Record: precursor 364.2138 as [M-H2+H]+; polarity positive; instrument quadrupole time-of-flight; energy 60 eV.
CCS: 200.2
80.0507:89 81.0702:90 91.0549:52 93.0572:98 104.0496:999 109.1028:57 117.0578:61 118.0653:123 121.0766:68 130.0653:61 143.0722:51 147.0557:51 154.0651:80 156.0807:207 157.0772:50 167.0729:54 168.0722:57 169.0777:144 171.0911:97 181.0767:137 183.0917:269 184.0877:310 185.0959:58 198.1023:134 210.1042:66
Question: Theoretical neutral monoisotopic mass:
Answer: 365.2216
Question: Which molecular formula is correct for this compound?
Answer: C21H27N5O
Question: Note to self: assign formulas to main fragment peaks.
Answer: 198.1023 C12H12N3+, 184.0877 C11H10N3+, 183.0917 C12H11N2+, 181.0767 C12H9N2+, 169.0777 C11H9N2+, 118.0653 C8H8N+, 104.0496 C7H6N+, 93.0572 C6H7N+
Question: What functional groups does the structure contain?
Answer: amide, primary amine, pyridine
Question: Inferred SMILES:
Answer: C1CCCCCC(N)C1C(=O)N1CCc2nnc(-c3ccncc3)cc2C1
